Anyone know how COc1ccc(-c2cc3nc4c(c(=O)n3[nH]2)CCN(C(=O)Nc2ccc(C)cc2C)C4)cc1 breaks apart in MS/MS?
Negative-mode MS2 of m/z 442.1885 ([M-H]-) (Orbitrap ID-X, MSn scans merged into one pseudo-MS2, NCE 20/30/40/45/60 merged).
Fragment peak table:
{"peaks": [[295.1195, 100], [280.0962, 72], [442.1877, 17], [251.0826, 13], [223.0878, 9], [222.0561, 8], [118.0301, 8], [279.0889, 7], [251.0704, 4], [194.0611, 4], [156.0331, 4], [252.0779, 3]]}
